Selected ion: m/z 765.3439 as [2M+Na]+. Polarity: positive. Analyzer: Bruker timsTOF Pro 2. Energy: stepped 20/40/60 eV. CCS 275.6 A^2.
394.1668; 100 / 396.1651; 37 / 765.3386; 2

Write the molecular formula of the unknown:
C21H26ClN3O
Rings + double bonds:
10
